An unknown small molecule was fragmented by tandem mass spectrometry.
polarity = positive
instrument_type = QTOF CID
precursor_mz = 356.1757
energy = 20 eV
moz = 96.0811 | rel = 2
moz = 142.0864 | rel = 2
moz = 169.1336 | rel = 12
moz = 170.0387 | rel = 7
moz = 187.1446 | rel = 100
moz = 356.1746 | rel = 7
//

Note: [M+H]+ assumed; M = 356.1757 - 1.0073 = 355.1684 Da.
formula_candidates=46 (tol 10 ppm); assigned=C15H25N5O3S; error=+1.7 ppm; rdbe=6
Product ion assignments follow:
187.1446 C9H19N2O2+, loss of C6H7N3OS
170.0387 C6H8N3OS+, loss of C9H18N2O2
169.1336 C9H17N2O+, loss of C6H9N3O2S
Here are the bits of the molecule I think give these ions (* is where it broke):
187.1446 *N1CCCC(O)(CC(=O)N(C)C)C1
170.0387 *C(=O)Nc1nnc(CCC)s1
169.1336 *N1CCCC(*)(CC(=O)N(C)C)C1
What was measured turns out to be CCCc1nnc(NC(=O)N2CCCC(O)(CC(=O)N(C)C)C2)s1, i.e. C15H25N5O3S.
